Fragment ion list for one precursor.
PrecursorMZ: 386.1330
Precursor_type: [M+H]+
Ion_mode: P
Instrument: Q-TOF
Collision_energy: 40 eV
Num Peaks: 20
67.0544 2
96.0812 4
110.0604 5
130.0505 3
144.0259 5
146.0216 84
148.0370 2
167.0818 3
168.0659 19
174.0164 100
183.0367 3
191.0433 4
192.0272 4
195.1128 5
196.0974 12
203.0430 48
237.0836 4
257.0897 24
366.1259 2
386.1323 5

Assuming [M+H]+, what neutral mass results? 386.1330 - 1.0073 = 385.1257 Da.
Taking C17H18F3N3O4 from the 117 candidates at 10 ppm (+2.0 ppm error, RDBE 9).
How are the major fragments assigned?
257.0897 C12H12F3N2O+, loss of C5H7NO3
237.0836 C12H11F2N2O+, loss of C5H8FNO3
203.0430 C8H6F3N2O+, loss of C9H13NO3
195.1128 C10H15N2O2+, loss of C7H4F3NO2
174.0164 C7H3F3NO+, loss of C10H16N2O3
168.0659 C8H10NO3+, loss of C9H9F3N2O
146.0216 C6H3F3N+, loss of C11H16N2O4
110.0604 C6H8NO+, loss of C11H11F3N2O3
96.0812 C6H10N+, loss of C11H9F3N2O4
Cleavage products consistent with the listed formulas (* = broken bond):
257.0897 *C1CCN(C(=O)c2ncccc2C(F)(F)F)CC1
174.0164 *C(=O)c1ncccc1C(F)(F)F
146.0216 *c1ncccc1C(F)(F)F
110.0604 *C(=O)N1CCC(*)CC1
The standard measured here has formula C17H18F3N3O4 and structure O=C(O)C1CC(=O)N(C2CCN(C(=O)c3ncccc3C(F)(F)F)CC2)C1.
